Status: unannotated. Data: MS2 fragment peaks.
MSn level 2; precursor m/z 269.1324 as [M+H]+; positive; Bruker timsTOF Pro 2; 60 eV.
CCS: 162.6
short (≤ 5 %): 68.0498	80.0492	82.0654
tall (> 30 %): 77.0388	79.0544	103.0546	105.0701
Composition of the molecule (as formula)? C13H20N2O2S. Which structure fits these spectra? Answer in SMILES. Cc1ccc(S(=O)(=O)N2CCC(N)CC2)c(C)c1.
